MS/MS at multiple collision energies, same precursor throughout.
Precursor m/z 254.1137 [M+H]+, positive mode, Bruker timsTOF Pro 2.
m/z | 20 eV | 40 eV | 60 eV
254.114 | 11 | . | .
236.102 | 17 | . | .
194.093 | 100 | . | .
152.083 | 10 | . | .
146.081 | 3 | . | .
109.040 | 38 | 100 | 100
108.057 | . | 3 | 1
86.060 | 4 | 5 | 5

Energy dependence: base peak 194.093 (C9H12N3O2+) at low CE -> 109.040 (C5H5N2O+) at high CE.
- So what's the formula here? C11H15N3O4
- Chemical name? 2-[4-(5-methyl-1H-pyrazole-3-carbonyl)morpholin-3-yl]acetic acid
- Molecular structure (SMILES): Cc1cc(C(=O)N2CCOCC2CC(=O)O)n[nH]1
